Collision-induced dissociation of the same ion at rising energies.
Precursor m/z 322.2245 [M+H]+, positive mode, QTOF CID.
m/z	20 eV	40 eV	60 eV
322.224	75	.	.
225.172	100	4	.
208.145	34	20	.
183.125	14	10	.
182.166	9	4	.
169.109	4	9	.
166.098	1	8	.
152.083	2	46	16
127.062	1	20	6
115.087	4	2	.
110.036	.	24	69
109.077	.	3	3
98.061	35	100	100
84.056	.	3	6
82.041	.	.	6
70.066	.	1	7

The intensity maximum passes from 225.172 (C11H21N4O+) at low energy to 98.061 (C5H8NO+) at high energy.
formula: C16H27N5O2
smiles: CC(C)Cn1ncc(NC(=O)NC2CC(=O)N(C)C2)c1C(C)C
